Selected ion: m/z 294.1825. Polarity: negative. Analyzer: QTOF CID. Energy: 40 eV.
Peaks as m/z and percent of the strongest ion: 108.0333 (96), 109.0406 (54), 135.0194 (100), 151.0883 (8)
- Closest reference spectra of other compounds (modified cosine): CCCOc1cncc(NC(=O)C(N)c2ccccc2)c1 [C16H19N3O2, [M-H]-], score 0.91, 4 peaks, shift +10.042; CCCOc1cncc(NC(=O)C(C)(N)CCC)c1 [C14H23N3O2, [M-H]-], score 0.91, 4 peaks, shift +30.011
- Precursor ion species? [M-H]-
- Formula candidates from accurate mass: C15H25N3O3 (+0.6 ppm), C13H27F2N3S (+1.4 ppm), C15H28ClF2N (+6.6 ppm); 14 CHNOPSFCl formulas within 10 ppm
- Elemental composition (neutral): C15H25N3O3
- Best-matching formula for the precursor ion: C15H24N3O3-
- 2D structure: CC(C)Oc1ncccc1NC(=O)N(CCCO)C(C)C
